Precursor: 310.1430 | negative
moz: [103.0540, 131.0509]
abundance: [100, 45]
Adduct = [M-H]-
Formula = C15H17N7O
Precursor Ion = C15H16N7O-
Smiles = CN(C)C(=O)C(Cc1ccccc1)Nc1ccc2nnnn2n1
Name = N,N-dimethyl-3-phenyl-2-({[1,2,3,4]tetrazolo[1,5-b]pyridazin-6-yl}amino)propanamide
Instrument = Bruker timsTOF Pro 2
Collision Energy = 40 eV
Ccs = 183.9
